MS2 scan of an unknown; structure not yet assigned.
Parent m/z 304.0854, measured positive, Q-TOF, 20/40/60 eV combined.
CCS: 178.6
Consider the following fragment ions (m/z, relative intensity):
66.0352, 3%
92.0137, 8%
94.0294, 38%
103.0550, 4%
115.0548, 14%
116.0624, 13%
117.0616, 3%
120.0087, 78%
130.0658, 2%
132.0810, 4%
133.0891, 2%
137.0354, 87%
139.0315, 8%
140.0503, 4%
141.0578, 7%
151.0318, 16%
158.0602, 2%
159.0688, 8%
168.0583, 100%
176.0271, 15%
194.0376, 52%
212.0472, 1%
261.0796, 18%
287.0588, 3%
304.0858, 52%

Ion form [M+H]+; neutral M computed as 304.0854 - 1.0073 = 303.0781.
Considering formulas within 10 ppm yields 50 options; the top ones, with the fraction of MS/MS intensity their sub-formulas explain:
C10H11F2N5O4 +0.7 ppm, 99%
C15H14ClN3O2 +2.2 ppm, 99%
C14H14N3O3P +2.8 ppm, 99%
Both C15H14ClN3O2 and C10H11F2N5O4 annotate the same product ions, yet the formula is C15H14ClN3O2 (+2.2 ppm, RDBE 10).
Sub-formulas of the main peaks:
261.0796 C14H14ClN2O+, loss of isocyanic acid (CHNO)
194.0376 C10H9ClNO+, loss of C5H6N2O
168.0583 C9H11ClN+, loss of C6H4N2O2
151.0318 C9H8Cl+, loss of C6H7N3O2
137.0354 C6H5N2O2+, loss of C9H10ClN
120.0087 C6H2NO2+, loss of C9H13ClN2
94.0294 C5H4NO+, loss of C10H11ClN2O
Which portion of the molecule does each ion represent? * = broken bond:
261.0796 *c1c[nH]c(C(=O)N2CCc3c(Cl)cccc3C2)c1
194.0376 *C(=O)N1CCc2c(Cl)cccc2C1
168.0583 *N1CCc2c(Cl)cccc2C1
151.0318 *CCc1c(Cl)cccc1C*
Taken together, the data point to NC(=O)c1c[nH]c(C(=O)N2CCc3c(Cl)cccc3C2)c1 (C15H14ClN3O2).
